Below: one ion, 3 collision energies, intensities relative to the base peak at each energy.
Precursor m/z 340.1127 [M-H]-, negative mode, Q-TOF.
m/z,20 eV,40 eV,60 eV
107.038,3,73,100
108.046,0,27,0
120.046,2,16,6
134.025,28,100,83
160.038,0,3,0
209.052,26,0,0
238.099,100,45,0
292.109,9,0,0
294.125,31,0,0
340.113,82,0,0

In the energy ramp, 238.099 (C14H12N3O-) starts as the base peak and 107.038 (C6H5NO-) ends as it.
FRAGMENTS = 294.125 C17H16N3O2-, 238.099 C14H12N3O-, 209.052 C10H11NO2S-, 134.025 C7H4NO2-, 120.046 C7H6NO-, 108.046 C6H6NO-, 107.038 C6H5NO-
FORMULA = C18H19N3O2S
SMILES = CSC(C)C(=O)Nc1cccc(OCc2cn3ccccc3n2)c1
NAME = N-[3-({imidazo[1,2-a]pyridin-2-yl}methoxy)phenyl]-2-(methylsulfanyl)propanamide
